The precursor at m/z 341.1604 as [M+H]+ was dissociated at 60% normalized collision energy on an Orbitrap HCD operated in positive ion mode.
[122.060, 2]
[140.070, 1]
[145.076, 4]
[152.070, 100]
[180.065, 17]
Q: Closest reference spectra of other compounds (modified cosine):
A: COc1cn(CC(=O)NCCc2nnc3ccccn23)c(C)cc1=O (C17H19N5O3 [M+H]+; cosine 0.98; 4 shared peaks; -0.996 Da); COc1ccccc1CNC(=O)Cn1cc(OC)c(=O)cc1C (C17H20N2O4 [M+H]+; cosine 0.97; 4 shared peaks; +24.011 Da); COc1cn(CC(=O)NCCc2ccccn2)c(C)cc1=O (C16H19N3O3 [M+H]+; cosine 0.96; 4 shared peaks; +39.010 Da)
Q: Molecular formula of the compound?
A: C18H20N4O3
Q: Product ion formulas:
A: 180.065 C9H10NO3+, 152.070 C8H10NO2+, 145.076 C9H9N2+
Q: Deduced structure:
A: COc1cn(CC(=O)NCCc2nc3ccccc3[nH]2)c(C)cc1=O
Q: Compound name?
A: EiM08-43218
